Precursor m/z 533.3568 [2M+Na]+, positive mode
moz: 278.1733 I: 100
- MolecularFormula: C14H25NO3
- Peak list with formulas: 278.1733 C14H25NNaO3+
- MS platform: Bruker timsTOF Pro 2
- CE: 40 eV
- Collision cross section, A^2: 232.4
